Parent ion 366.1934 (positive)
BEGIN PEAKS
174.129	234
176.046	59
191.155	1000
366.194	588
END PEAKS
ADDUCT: [M+H]+
NEUTRAL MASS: 365.1852
CANDIDATE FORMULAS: C20H23N5O2 (+2.6 ppm), C16H28FNO7 (+3.1 ppm), C17H33ClNO3P (-6.9 ppm), C13H28FN7S2 (+8.1 ppm), C25H23N3 (-8.4 ppm); 41 CHNOPSFCl formulas within 10 ppm
FORMULA: C20H23N5O2
NAME: 5-{2-[3-(dimethylamino)phenyl]pyrrolidine-1-carbonyl}-1-methyl-1H-pyrazolo[3,4-b]pyridin-4-ol
SMILES: CN(C)c1cccc(C2CCCN2C(=O)c2cnc3c(cnn3C)c2O)c1
INSTRUMENT: Bruker timsTOF Pro 2
COLLISION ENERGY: 20 eV
CCS: 185.2
